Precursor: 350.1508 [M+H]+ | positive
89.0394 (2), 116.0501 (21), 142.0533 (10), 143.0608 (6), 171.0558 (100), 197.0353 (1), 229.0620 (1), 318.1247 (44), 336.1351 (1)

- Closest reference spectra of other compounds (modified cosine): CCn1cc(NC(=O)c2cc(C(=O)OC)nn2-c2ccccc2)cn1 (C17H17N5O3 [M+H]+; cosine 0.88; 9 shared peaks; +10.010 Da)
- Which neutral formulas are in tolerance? C15H22F3N3OS (-0.1 ppm), C20H19N3O3 (+2.5 ppm), C12H23F4N3O2S (-3.4 ppm), C10H23N9OS2 (-9.1 ppm); 65 CHNOPSFCl formulas within 10 ppm
- Formula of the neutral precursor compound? C20H19N3O3
- Annotate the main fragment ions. 318.1247 C19H16N3O2+; 171.0558 C10H7N2O+; 143.0608 C9H7N2+; 142.0533 C9H6N2+; 116.0501 C8H6N+
- Translate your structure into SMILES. COC(=O)c1cc(C(=O)Nc2c(C)cccc2C)n(-c2ccccc2)n1
- MS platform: Bruker timsTOF Pro 2
- Collision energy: 40 eV
- Collision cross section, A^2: 180.5
